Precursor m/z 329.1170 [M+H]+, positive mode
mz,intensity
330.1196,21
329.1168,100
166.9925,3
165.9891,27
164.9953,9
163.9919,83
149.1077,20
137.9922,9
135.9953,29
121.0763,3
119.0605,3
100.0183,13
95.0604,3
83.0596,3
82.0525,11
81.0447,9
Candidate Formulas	C12H14F2N6O3 (+0.5 ppm), C17H17ClN4O (+1.9 ppm), C15H22ClN2O2P (-3.1 ppm), C14H23ClF2O2S (+6.7 ppm), C11H24N2O5S2 (-9.0 ppm); 66 CHNOPSFCl formulas within 10 ppm
Formula	C17H17ClN4O
Fragments	163.9919 C8H3ClNO+; 149.1077 C9H13N2+; 135.9953 C7H3ClN+
Groups	amide; nitrile; benzene ring; piperidine; imidazole; aryl chloride
Smiles	c1(C(=O)N2CCC(Cc3ncc[nH]3)CC2)cc(C#N)ccc1Cl
Instrument	Bruker timsTOF Pro 2
Collision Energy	20/40/60 eV combined
Ccs	177.4
